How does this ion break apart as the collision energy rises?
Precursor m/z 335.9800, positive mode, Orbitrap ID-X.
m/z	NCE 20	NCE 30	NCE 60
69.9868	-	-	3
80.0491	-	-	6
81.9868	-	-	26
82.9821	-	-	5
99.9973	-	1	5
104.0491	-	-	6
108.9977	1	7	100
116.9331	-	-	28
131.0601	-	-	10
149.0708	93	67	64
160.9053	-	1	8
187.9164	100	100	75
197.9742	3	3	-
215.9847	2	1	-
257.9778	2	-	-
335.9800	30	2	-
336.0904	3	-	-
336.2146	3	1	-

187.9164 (C5H3BrNS+) rules the low-energy spectrum, and 108.9977 (C5H3NS+) rules the high-energy one.
1. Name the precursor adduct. [M+H]+
2. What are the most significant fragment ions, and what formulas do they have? 187.9164 C5H3BrNS+, 149.0708 C8H9N2O+, 131.0601 C8H7N2+, 108.9977 C5H3NS+, 81.9868 C4H2S+
3. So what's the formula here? C13H10BrN3OS
4. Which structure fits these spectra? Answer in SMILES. Cc1cc(C)n(N=Cc2ccc(Br)s2)c(=O)c1C#N
